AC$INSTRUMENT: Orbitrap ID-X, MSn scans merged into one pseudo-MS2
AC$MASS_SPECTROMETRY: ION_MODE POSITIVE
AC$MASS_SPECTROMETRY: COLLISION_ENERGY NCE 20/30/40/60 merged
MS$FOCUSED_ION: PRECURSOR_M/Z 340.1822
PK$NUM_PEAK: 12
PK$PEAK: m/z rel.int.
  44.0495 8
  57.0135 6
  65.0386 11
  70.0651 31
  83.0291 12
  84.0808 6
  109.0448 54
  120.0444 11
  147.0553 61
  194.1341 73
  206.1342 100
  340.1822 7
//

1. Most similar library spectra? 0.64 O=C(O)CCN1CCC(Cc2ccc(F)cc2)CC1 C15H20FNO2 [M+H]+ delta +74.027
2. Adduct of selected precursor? [M+H]+
3. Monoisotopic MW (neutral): 339.1747
4. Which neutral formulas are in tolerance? C20H22FN3O (+0.7 ppm), C22H26ClN (-1.3 ppm), C11H25N5O7 (-1.4 ppm), C18H27FNO2P (-4.2 ppm); 16 CHNOPSFCl formulas within 5 ppm
5. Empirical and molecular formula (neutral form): C20H22FN3O
6. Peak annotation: 206.1342 C13H17FN+; 194.1341 C12H17FN+; 147.0553 C8H7N2O+; 109.0448 C7H6F+; 84.0808 C5H10N+; 70.0651 C4H8N+; 65.0386 C5H5+; 44.0495 C2H6N+
7. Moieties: phenol, tertiary amine, benzene ring, piperidine, imidazole, aryl fluoride
8. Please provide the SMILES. Oc1ccc2nc(CN3CCC(Cc4ccccc4F)CC3)[nH]c2c1
